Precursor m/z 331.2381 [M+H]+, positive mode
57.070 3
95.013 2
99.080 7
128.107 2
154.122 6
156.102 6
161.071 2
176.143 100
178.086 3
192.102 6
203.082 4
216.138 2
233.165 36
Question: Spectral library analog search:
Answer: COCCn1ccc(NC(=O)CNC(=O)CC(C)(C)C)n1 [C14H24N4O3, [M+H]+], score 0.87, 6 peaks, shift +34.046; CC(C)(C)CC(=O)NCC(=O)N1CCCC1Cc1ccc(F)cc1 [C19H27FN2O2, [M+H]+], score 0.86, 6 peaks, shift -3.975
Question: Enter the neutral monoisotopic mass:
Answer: 330.2307
Question: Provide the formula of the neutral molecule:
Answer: C20H30N2O2
Question: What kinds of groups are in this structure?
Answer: amide; benzene ring; pyrrolidine
Question: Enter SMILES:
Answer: CC(C)(C)CC(=O)NCC(=O)N1CCCC1CCc1ccccc1
Question: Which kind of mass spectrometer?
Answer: Orbitrap ID-X
Question: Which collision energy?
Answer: NCE 30
